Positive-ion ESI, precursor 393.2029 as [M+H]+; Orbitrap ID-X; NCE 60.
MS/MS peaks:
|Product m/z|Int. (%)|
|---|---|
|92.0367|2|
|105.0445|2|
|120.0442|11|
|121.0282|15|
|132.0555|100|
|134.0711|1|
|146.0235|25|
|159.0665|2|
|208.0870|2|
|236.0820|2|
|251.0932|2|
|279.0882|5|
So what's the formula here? C21H24N6O2. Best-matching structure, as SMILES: CCN1CCN(C(=O)c2ccc(NC(=O)c3nc(C)nc4[nH]ccc34)cc2)CC1.
